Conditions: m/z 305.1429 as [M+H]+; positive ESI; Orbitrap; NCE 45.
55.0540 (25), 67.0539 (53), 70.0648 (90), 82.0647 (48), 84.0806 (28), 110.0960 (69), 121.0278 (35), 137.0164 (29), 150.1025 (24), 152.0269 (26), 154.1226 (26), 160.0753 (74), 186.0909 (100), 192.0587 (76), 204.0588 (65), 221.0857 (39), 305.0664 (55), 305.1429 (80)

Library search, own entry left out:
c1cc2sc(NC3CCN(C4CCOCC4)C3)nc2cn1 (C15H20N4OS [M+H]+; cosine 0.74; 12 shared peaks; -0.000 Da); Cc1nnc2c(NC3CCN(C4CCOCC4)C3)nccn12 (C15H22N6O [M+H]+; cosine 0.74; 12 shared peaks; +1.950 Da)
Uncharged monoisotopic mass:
304.1358
Give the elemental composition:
C15H20N4OS
Diagnostic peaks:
84.0806 = tetrahydropyridinium (piperidine type)
Name:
1-[2-(4-ETHYL-4H-1,2,4-TRIAZOL-3-YL)PIPERIDIN-1-YL]-2-(THIOPHEN-3-YL)ETHAN-1-ONE
Predicted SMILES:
CCn1cnnc1C1CCCCN1C(=O)Cc1ccsc1
